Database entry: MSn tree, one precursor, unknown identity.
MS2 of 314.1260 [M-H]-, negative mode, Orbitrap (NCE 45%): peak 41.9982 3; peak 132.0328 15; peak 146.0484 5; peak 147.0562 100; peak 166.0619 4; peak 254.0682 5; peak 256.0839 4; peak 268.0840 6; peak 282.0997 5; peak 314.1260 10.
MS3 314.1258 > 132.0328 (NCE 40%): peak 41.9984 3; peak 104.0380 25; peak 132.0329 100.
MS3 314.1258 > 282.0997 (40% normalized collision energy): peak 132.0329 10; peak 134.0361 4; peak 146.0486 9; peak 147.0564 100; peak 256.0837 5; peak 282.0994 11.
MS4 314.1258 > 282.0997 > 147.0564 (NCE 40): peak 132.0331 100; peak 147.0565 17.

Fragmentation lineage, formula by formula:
C15H16N5O3- -(C8H12N3O2)-> C7H4N2O-
C15H16N5O3- -(CH4O)-> C14H12N5O2- -(C6H5N3O)-> C8H7N2O-
1. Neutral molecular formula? C15H17N5O3
2. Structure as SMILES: COCCn1ccc(NC(=O)c2ccc3c(c2)[nH]c(=O)n3C)n1
